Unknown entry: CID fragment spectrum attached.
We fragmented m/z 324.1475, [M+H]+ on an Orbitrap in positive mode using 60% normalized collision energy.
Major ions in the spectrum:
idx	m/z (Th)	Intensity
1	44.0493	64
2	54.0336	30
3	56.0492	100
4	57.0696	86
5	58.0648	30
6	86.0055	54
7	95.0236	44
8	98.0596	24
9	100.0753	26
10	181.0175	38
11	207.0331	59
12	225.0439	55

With [M+H]+ as the ion type, we get M = 324.1475 - 1.0073 = 323.1402.
Even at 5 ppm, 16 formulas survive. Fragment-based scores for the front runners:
C13H25NO6S -0.1 ppm, 68%
C11H19F2N5O4 -0.9 ppm, 82%
C9H22ClN9S -1.6 ppm, 76%
C14H21N5O2S -4.2 ppm, 91%
C14H27ClNO3P -4.6 ppm, 84%
Highest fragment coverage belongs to C14H21N5O2S, which deviates by -4.2 ppm and has RDBE 7.
Explained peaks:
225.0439 C8H9N4O2S+, loss of C6H13N
207.0331 C8H7N4OS+, loss of C6H15NO
181.0175 C6H5N4OS+, loss of C8H17NO
58.0648 C3H8N+, loss of C11H14N4O2S
57.0696 C4H9+, loss of C10H13N5O2S; butyl cation
56.0492 C3H6N+, loss of C11H16N4O2S
44.0493 C2H6N+, loss of C12H16N4O2S
Fragmentation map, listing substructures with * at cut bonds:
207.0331 *CC(*)CNc1nnc(-c2ccon2)s1
181.0175 *CNc1nnc(-c2ccon2)s1
57.0696 *CC(C)C
Answer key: N-{[4-(2-methylpropyl)morpholin-2-yl]methyl}-5-(1,2-oxazol-3-yl)-1,3,4-thiadiazol-2-amine (C14H21N5O2S); SMILES CC(C)CN1CCOC(CNc2nnc(-c3ccon3)s2)C1
